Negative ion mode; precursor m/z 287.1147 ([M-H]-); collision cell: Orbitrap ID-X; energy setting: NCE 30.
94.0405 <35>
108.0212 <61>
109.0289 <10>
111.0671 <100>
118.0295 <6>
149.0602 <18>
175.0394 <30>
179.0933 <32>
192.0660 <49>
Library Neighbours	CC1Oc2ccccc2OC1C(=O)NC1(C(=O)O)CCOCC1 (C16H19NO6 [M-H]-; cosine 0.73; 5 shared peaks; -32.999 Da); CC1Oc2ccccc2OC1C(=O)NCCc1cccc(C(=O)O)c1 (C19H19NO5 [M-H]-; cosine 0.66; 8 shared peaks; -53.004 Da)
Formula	C14H16N4O3
Fragments	192.0660 C10H10NO3-; 179.0933 C8H11N4O-; 175.0394 C10H7O3-; 149.0602 C9H9O2-; 118.0295 C7H4NO-; 111.0671 C4H7N4-; 109.0289 C6H5O2-; 94.0405 C4H4N3-
Smiles	CC(NC(=O)C1Oc2ccccc2OC1C)c1ncn[nH]1
